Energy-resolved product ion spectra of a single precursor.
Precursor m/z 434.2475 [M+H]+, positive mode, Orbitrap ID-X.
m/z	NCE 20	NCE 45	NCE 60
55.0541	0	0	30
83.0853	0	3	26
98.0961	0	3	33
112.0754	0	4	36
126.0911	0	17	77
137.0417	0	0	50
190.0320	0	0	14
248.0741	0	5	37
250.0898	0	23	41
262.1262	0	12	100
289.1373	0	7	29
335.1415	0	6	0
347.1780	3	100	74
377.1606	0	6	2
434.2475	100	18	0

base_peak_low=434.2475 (C23H36N3O3S+); base_peak_high=262.1262 (C15H20NOS+)
1. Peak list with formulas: 347.1780 C19H27N2O2S+, 289.1373 C16H21N2OS+, 262.1262 C15H20NOS+, 250.0898 C13H16NO2S+, 248.0741 C13H14NO2S+, 190.0320 C10H8NOS+, 137.0417 C8H9S+, 126.0911 C7H12NO+
2. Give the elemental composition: C23H35N3O3S
3. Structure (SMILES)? O=C(NCCCN1CCOCC1)C1CCc2sc(C(=O)N3CCCCCC3)cc2C1
4. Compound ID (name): 2-(AZEPANE-1-CARBONYL)-N-[3-(MORPHOLIN-4-YL)PROPYL]-4,5,6,7-TETRAHYDRO-1-BENZOTHIOPHENE-5-CARBOXAMIDE
